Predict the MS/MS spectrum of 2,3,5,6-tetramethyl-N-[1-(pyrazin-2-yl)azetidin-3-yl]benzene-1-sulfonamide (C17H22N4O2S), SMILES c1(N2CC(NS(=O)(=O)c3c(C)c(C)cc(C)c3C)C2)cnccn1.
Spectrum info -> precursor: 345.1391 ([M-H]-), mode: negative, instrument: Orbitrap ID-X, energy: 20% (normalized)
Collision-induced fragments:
203.0545 (I=21) 238.0909 (I=162)(C12H16NO2S-) 277.1276 (I=54) 345.1390 (I=1000)(C17H21N4O2S-)
